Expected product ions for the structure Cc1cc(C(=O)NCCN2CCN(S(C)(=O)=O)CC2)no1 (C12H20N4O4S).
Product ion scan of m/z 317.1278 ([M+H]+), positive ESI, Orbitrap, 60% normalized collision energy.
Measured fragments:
+++, 30-100%: [109.0393 [C5H5N2O+]	110.0234 [C5H4NO2+]	128.0340	153.0657 [C7H9N2O2+]]
++, 5-30%: [45.0333	68.0491 [C4H6N+]	70.0284 [C3H4NO+]	99.0914 [C5H11N2+]	112.0992 [C6H12N2+]]
+, 0-5%: [43.0177 [C2H3O+]	70.0648 [C4H8N+]	97.0757 [C5H9N2+]]
